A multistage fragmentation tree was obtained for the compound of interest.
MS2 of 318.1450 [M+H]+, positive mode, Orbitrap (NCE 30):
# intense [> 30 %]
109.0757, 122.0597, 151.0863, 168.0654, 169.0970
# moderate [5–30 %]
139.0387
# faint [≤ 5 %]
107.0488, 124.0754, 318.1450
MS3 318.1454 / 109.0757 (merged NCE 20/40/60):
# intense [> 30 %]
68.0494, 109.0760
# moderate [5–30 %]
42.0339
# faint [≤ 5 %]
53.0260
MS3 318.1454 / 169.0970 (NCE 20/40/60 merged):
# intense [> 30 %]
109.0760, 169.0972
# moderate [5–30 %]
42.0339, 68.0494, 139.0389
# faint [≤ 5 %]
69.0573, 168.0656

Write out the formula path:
C16H20N3O4+, minus C10H11NO4 gives C6H9N2+
formula: C16H19N3O4
smiles: Cc1nn(C)cc1CCC(=O)N1CCc2occc2C1C(=O)O
